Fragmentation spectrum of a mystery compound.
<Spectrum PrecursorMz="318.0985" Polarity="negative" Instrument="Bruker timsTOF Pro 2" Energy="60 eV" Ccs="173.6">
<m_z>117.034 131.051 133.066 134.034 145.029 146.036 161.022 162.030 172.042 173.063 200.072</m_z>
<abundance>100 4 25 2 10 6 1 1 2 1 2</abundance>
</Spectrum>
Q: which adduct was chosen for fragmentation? [M-H]-. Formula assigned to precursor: C16H16NO6-. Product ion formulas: 145.029 C9H5O2-, 133.066 C9H9O-, 117.034 C8H5O-. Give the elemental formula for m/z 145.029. C9H5O2-. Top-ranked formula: C16H17NO6. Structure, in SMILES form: COc1cccc2c(C)c(C(=O)N3CCOCC3C(=O)O)oc12.
